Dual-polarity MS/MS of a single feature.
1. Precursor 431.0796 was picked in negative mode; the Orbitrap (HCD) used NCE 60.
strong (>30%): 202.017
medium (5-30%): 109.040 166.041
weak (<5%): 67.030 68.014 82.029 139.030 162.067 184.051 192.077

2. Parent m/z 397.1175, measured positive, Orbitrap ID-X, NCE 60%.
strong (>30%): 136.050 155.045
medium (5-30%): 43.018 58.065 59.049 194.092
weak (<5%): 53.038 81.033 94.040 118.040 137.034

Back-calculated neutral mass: 396.1102 from 431.0796 as [M+Cl]-, 396.1102 from 397.1175 as [M+H]+.
Empirical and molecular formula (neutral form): C19H17ClN6O2
Product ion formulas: from the [M+H]+ precursor, 194.092 C9H12N3O2+, 136.050 C6H6N3O+, 58.065 C3H8N+, 43.018 C2H3O+
Identify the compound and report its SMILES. CC(=O)c1cc(C(=O)NC(C)Cn2ccc(-c3ccc(C#N)c(Cl)c3)n2)[nH]n1
